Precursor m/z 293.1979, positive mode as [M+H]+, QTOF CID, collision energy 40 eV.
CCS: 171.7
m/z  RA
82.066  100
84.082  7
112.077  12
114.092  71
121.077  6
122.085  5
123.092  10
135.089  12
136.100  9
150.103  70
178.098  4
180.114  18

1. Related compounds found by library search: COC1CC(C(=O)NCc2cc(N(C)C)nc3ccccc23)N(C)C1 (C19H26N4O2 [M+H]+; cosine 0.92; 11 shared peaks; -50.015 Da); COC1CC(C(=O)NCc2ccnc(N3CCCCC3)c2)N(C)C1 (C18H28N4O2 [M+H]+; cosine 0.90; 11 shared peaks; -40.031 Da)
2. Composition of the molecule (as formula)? C15H24N4O2
3. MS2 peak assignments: 180.114 C9H14N3O+, 150.103 C8H12N3+, 136.100 C8H12N2+, 123.092 C7H11N2+, 114.092 C6H12NO+, 112.077 C6H10NO+, 84.082 C5H10N+, 82.066 C5H8N+
4. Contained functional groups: amide; methoxy; tertiary amine; pyridine; pyrrolidine
5. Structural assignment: C1C(OC)CN(C)C1C(=O)NCc1ccnc(N(C)C)c1
